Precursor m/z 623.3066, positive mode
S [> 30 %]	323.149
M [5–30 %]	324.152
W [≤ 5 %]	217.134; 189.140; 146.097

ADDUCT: [2M+Na]+
FORMULA: C16H20N4O2
SMILES: Cc1nnc(CN(C)C2CCCN(c3ccccc3)C2=O)o1
INSTRUMENT: Bruker timsTOF Pro 2
COLLISION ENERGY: 20/40/60 eV combined
CCS: 238.3
